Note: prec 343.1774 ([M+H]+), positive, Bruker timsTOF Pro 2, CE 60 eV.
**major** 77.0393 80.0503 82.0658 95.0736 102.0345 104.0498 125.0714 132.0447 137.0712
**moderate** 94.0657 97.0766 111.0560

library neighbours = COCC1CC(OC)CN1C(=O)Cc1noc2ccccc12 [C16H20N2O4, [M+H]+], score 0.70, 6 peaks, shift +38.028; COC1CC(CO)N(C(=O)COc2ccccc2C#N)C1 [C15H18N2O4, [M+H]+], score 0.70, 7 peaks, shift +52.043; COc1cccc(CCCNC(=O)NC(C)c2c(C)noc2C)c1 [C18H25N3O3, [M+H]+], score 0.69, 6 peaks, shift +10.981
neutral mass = 342.1692
candidate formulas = C15H31FO3S2 (+0.8 ppm), C18H22N4O3 (+2.7 ppm), C13H28FN2O5P (-5.4 ppm), C15H32ClO4P (-7.5 ppm); 47 CHNOPSFCl formulas within 10 ppm
formula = C18H22N4O3
fragments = 132.0447 C8H6NO+, 102.0345 C7H4N+, 82.0658 C5H8N+
diagnostic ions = 77.0393 = phenyl
groups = amide, nitrile, urea, benzene ring, piperidine
smiles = CC(C)N1C(=O)NC2CN(C(=O)COc3ccccc3C#N)CCC21
